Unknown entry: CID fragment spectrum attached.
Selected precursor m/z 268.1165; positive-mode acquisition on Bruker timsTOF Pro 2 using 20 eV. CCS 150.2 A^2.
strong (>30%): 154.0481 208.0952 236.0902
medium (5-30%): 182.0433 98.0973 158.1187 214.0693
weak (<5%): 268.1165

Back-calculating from [M+H]+, 268.1165 - 1.0073 yields a neutral mass of 267.1092 Da.
10 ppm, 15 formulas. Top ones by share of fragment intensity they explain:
C7H18N5O4P -1.6 ppm, 100%
C11H16F3NO3 +3.7 ppm, 100%
C9H13N7O3 +4.6 ppm, 100%
C8H17N3O7 +9.6 ppm, 100%
Tie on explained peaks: C11H16F3NO3 vs C9H13N7O3. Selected C11H16F3NO3 at +3.7 ppm, RDBE 3.
Proposed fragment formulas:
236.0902 C10H13F3NO2+, loss of methanol (CH4O)
208.0952 C9H13F3NO+, loss of C2H4O2
182.0433 C6H7F3NO2+, loss of C5H10O
154.0481 C5H7F3NO+, loss of C6H10O2
98.0973 C6H12N+, loss of C5H5F3O3
Possible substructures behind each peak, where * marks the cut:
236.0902 *C(=O)C(C)N(C(=O)CC(F)(F)F)C1CCC1
208.0952 *C(C)N(C(=O)CC(F)(F)F)C1CCC1
182.0433 *C(=O)C(C)N(*)C(=O)CC(F)(F)F
154.0481 *C(C)N(*)C(=O)CC(F)(F)F
With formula C11H16F3NO3, the structure that explains the spectrum is COC(=O)C(C)N(C(=O)CC(F)(F)F)C1CCC1.
